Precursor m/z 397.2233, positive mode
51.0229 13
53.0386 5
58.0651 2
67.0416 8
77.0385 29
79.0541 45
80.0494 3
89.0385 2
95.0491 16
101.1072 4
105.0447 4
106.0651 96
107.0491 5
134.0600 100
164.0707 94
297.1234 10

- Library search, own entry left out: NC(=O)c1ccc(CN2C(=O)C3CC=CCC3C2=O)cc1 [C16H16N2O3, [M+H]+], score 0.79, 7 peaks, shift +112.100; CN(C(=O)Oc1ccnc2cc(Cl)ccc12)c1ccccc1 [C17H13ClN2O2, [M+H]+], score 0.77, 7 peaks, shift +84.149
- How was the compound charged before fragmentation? [M+H]+
- Monoisotopic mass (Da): 396.2161
- Top-ranked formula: C22H28N4O3
- formula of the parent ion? C22H29N4O3+
- Annotate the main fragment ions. 164.0707 C9H10NO2+, 134.0600 C8H8NO+, 106.0651 C7H8N+
- Structure, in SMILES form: Cc1ccc(NC(=O)NCC(c2ccc3c(c2)OCO3)N2CCN(C)CC2)cc1
- Instrument: Orbitrap ID-X, MSn scans merged into one pseudo-MS2
- Collision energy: merged NCE 15/20/30/40/60
